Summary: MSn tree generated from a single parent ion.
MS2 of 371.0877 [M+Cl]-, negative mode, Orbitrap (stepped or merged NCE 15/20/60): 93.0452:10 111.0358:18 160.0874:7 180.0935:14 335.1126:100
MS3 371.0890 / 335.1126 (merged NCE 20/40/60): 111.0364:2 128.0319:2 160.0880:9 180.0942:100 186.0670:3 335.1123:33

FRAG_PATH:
C16H15ClF3N4O-, minus ClH gives C16H14F3N4O-
Which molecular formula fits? C16H15F3N4O
Proposed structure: O=C(Nc1cc(F)cc(F)c1)N1CCN(c2ncccc2F)CC1
